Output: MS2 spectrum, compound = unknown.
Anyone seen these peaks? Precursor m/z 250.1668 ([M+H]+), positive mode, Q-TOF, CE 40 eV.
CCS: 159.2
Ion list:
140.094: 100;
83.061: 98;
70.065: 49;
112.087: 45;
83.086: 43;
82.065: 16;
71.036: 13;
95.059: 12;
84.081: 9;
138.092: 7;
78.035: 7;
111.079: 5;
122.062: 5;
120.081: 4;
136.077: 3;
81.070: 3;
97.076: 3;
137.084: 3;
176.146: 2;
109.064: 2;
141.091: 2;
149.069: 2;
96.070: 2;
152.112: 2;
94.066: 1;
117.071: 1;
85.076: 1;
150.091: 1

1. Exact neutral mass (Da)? 249.1590
2. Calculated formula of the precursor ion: C12H20N5O+
3. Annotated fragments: 140.094 C5H10N5+, 83.086 C6H11+, 82.065 C5H8N+, 71.036 CH3N4+, 70.065 C4H8N+
4. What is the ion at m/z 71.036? CH3N4+
5. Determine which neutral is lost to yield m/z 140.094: C7H10O
6. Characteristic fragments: 70.065 = pyrrolinium (proline/pyrrolidine immonium)
7. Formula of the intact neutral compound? C12H19N5O
8. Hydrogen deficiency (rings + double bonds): 6
9. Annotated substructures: amide, pyrrolidine
10. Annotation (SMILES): CC1(C)CC(C(=O)N2CCCC2c2nnn[nH]2)C1
11. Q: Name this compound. 5-[1-(3,3-dimethylcyclobutanecarbonyl)pyrrolidin-2-yl]-1H-1,2,3,4-tetrazole
